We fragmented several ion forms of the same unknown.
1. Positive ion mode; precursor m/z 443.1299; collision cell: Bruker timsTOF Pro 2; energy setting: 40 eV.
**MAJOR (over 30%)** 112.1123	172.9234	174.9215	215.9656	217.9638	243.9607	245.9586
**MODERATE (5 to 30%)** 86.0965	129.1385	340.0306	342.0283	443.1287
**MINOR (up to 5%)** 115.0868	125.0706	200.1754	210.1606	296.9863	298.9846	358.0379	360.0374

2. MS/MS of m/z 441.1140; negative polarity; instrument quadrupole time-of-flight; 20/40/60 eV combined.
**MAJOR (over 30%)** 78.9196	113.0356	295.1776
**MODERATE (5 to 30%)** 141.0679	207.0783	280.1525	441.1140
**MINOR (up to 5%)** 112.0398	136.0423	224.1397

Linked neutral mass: 442.1226 from 443.1299 as [M+H]+; 442.1213 from 441.1140 as [M-H]-
- Molecular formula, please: C18H27BrN4O4
- Determine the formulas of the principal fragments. from the [M-H]- precursor, 295.1776 C14H23N4O3-, 207.0783 C10H11N2O3-, 141.0679 C6H9N2O2-, 113.0356 C4H5N2O2-, 78.9196 Br-
- Structure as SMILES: CC(NC(=O)CN(C)C(=O)c1ccc(Br)o1)C(=O)NCCN1CCCCC1
- What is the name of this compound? (2R)-2-{2-[1-(5-bromofuran-2-yl)-N-methylformamido]acetamido}-N-[2-(piperidin-1-yl)ethyl]propanamide
